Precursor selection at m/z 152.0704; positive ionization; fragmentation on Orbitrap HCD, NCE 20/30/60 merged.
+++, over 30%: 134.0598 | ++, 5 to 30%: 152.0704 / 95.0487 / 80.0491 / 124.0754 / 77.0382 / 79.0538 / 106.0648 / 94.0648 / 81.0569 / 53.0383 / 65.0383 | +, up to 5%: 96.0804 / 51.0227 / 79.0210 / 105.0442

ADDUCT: [M+H-H2O]+
FORMULA: C8H11NO3
NP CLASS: Alkaloids > Nicotinic acid alkaloids > Pyridine alkaloids
GROUPS: alcohol; pyridine
SMILES: Cc1ncc(CO)c(CO)c1O
NAME: pyridoxine
REPORTED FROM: Homo sapiens, Escherichia coli
